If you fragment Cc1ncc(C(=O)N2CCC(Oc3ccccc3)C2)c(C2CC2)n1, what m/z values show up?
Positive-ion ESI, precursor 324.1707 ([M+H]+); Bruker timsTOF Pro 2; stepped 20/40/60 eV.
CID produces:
DOMINANT (> 30 %): m/z 324.1725 [C19H22N3O2+]
INTERMEDIATE (5–30 %): m/z 163.0874 [C9H11N2O+],190.0984 [C10H12N3O+],161.0720 [C9H9N2O+],133.0764 [C8H9N2+],122.0614
MINOR (≤ 5 %): m/z 230.1298 [C13H16N3O+],203.1061,94.0661,92.0504,145.0765 [C9H9N2+],120.0458
CCS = 177.2
